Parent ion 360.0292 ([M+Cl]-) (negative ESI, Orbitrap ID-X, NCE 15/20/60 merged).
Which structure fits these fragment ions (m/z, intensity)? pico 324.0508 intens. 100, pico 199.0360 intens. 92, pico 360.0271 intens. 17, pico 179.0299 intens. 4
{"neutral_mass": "325.0594", "candidate_formulas": "C15H11ClF3N3 (+1.4 ppm), C13H10F3N5S (-3.4 ppm), C12H13Cl2N7 (-3.5 ppm); 38 CHNOPSFCl formulas within 5 ppm", "formula": "C15H11ClF3N3", "fragments": "324.0508 C15H10ClF3N3-", "class": "Organoheterocyclic compounds > Benzimidazoles", "smiles": "Nc1nc2cc(C(F)(F)F)ccc2n1Cc1ccc(Cl)cc1"}
